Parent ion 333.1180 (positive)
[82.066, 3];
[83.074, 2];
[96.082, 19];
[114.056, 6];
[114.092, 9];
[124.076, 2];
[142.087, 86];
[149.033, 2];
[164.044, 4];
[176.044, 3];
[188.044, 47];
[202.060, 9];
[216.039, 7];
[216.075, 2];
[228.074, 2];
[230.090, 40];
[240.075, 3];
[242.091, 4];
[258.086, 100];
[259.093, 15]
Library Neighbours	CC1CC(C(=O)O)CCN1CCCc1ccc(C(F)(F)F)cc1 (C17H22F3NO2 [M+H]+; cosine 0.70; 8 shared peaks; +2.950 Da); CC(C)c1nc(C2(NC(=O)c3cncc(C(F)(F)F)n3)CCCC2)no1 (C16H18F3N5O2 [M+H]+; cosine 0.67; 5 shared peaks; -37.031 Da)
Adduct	[M+H]+
Neutral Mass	332.1096
Candidate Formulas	C16H17FN4OS (0.0 ppm), C13H15F3N4O3 (+3.3 ppm), C9H22FN4O4PS (+7.2 ppm), C13H18ClF5N2 (+8.6 ppm); 70 CHNOPSFCl formulas within 10 ppm
Formula	C13H15F3N4O3
Smiles	O=C(O)CN1CCCCC(Nc2ccc(C(F)(F)F)nn2)C1=O
Instrument	Bruker timsTOF Pro 2
Collision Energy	40 eV
Ccs	169.0
